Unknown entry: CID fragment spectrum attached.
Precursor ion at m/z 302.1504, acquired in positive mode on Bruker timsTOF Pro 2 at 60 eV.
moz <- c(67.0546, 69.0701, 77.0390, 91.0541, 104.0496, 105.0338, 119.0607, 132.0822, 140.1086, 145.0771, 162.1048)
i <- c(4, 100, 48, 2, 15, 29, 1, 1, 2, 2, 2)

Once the [M+H]+ adduct is accounted for, M = 302.1504 - 1.0073 = 301.1431 Da.
Accurate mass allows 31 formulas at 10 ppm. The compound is C16H19N3O3 (+1.6 ppm, 9 rings plus double bonds).
Fragment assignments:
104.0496 C7H6N+, loss of C9H14N2O3
77.0390 C6H5+, loss of C10H15N3O3; phenyl
69.0701 C5H9+, loss of C11H11N3O3
67.0546 C5H7+, loss of C11H13N3O3
Fragment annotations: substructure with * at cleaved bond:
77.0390 *c1ccccc1
69.0701 *C1CCCC1
67.0546 *C1CCCC1
The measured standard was N-{2-[(5-phenyl-1,3,4-oxadiazol-2-yl)oxy]ethyl}cyclopentanecarboxamide (C16H19N3O3), SMILES O=C(NCCOc1nnc(-c2ccccc2)o1)C1CCCC1.
